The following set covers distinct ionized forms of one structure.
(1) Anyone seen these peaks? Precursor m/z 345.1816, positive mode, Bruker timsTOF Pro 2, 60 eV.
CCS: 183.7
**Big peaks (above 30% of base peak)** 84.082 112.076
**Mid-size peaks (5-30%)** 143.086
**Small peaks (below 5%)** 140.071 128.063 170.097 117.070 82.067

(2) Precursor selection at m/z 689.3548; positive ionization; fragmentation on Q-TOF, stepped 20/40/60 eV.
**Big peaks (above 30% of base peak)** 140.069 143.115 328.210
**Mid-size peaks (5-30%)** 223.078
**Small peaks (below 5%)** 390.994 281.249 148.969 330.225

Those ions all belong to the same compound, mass 344.1743 from 345.1816 as [M+H]+, 344.1738 from 689.3548 as [2M+H]+.
{"formula": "C19H24N2O4", "fragments": "from the [2M+H]+ precursor, 140.069 C7H10NO2+", "smiles": "c1(C2CCN(C(=O)CN3CCCCC3=O)CC2)ccccc1C(=O)O"}
